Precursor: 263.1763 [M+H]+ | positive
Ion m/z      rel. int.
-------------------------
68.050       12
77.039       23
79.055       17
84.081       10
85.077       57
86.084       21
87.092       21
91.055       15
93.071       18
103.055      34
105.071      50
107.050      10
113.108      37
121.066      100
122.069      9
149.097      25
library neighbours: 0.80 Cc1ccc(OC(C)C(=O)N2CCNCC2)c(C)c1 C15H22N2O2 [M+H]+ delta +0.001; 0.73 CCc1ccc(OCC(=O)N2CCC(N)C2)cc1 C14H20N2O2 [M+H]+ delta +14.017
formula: C15H22N2O2
fragments: 149.097 C10H13O+; 121.066 C8H9O+; 113.108 C6H13N2+; 105.071 C8H9+; 103.055 C8H7+; 86.084 C4H10N2+; 85.077 C4H9N2+; 77.039 C6H5+
smiles: C1CNCCN1C(=O)C(C)Oc1ccccc1CC
instrument: Bruker timsTOF Pro 2
collision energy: 40 eV
ccs: 162.2
